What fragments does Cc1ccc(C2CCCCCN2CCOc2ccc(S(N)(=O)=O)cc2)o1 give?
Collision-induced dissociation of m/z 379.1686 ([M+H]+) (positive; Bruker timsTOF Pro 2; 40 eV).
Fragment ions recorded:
peaks = [(95.0496, 100), (91.0547, 13), (121.0652, 12), (119.0860, 11), (212.0390, 10), (93.0704, 10), (121.1018, 10), (163.1126, 9), (81.0708, 9), (79.0550, 9), (117.0703, 6), (105.0707, 5)]
